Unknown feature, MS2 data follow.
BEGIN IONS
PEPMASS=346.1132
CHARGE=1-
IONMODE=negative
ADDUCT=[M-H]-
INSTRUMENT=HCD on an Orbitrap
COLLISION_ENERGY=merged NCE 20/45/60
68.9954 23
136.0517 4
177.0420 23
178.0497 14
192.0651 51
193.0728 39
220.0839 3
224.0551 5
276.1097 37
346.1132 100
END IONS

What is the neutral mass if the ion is [M-H]-? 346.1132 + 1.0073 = 347.1205 Da.
Neutral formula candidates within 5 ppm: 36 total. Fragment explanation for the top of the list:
C13H16F3N5O3 -0.1 ppm, 100%
C13H24F3NO2S2 +1.2 ppm, 95%
C8H17ClF3N9O +2.3 ppm, 95%
C10H18ClN9O3 -4.7 ppm, 88%
Going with C13H16F3N5O3 here - most fragments fit it, -0.1 ppm off, RDBE 7.
Product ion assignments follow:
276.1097 C12H14N5O3-, loss of CHF3
193.0728 C8H9N4O2-, loss of C5H6F3NO
178.0497 C7H6N4O2-, loss of C6H9F3NO
177.0420 C7H5N4O2-, loss of C6H10F3NO
68.9954 CF3-, loss of C12H15N5O3
Fragment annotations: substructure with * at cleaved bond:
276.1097 *C1(O)CCN(Cc2nc3c([nH]2)c(=O)n(C)c(=O)n3C)C1
193.0728 *Cc1nc2c([nH]1)c(=O)n(C)c(=O)n2C
178.0497 *c1nc2c([nH]1)c(=O)n(C)c(=O)n2C
177.0420 *c1nc2c([nH]1)c(=O)n(C)c(=O)n2C
Record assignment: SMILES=Cn1c(=O)c2[nH]c(CN3CCC(O)(C(F)(F)F)C3)nc2n(C)c1=O; formula=C13H16F3N5O3
